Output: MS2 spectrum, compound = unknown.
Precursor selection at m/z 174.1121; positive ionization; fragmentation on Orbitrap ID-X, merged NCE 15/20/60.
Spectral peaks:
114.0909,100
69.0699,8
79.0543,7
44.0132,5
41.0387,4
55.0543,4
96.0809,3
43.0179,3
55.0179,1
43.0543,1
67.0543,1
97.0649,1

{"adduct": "[M+H]+", "precursor_ion": "C8H16NO3+", "fragments": "114.0909 C6H12NO+, 79.0543 C6H7+, 69.0699 C5H9+, 44.0132 CH2NO+, 41.0387 C3H5+", "formula": "C8H15NO3", "class": "Lipids and lipid-like molecules > Fatty Acyls > Fatty acids and conjugates", "groups": "carboxylic acid, amide", "smiles": "CC(=O)NCCCCCC(=O)O", "name": "6-Acetamidohexanoic acid"}
